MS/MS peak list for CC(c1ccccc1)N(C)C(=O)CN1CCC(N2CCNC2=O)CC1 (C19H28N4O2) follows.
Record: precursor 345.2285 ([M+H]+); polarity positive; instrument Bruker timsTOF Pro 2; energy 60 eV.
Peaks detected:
-----
77.039=12 C6H5+
79.055=11 C6H7+
80.050=2 C5H6N+
81.057=2 C5H7N+
84.081=2 C5H10N+
85.040=16 C3H5N2O+
94.066=4 C6H8N+
96.082=24 C6H10N+
98.097=6 C6H12N+
103.055=9 C8H7+
105.071=44 C8H9+
125.072=14 C6H9N2O+
139.088=100 C7H11N2O+
153.104=4 C8H13N2O+
-----
CCS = 187.3
